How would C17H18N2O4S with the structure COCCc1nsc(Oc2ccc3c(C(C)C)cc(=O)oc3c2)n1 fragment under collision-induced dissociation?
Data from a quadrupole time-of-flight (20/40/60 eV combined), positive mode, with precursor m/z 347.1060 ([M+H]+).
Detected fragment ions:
91.055 <0.21> | 115.055 <0.06> | 119.086 <0.23> | 129.070 <0.08> <C10H9+> | 131.086 <0.09> <C10H11+> | 147.081 <0.23> <C10H11O+> | 161.060 <0.13> <C10H9O2+> | 175.076 <0.30> <C11H11O2+> | 203.071 <0.21> <C12H11O3+> | 204.078 <0.13> <C12H12O3+> | 315.080 <0.52> <C16H15N2O3S+> | 347.106 <1.00> <C17H19N2O4S+>
Collision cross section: 187.1
